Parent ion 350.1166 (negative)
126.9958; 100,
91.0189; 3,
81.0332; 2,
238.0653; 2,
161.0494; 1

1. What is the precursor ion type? [M-H]-
2. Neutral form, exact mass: 351.1237
3. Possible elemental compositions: C18H22ClNO4 (+0.4 ppm), C14H23FNO6P (-2.4 ppm), C12H22F4NO4P (+4.6 ppm), C14H26NO5PS (-8.7 ppm); 78 CHNOPSFCl formulas within 10 ppm
4. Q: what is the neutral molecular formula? C18H22ClNO4
5. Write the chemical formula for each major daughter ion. 126.9958 C6H4ClO-; 91.0189 C6H3O-
6. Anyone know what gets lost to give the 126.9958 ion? C12H17NO3
7. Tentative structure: O=C(O)C1CCCN(C(=O)c2cc(Cl)ccc2OC2CCCC2)C1
8. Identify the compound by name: 1-[5-chloro-2-(cyclopentyloxy)benzoyl]piperidine-3-carboxylic acid
9. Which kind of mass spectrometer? Bruker timsTOF Pro 2
10. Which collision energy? 60 eV
11. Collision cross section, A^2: 192.3
